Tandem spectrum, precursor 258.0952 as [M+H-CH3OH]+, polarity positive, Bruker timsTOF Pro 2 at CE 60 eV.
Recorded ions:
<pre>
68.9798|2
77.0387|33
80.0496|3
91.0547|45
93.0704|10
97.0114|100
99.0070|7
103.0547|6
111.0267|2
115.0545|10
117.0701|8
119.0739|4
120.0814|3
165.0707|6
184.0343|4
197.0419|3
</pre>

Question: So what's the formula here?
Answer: C16H19NO2S
Question: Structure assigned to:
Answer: N-{[4-(methoxymethyl)phenyl]methyl}-3-(thiophen-2-yl)propanamide
Question: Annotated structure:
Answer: COCc1ccc(CNC(=O)CCc2cccs2)cc1
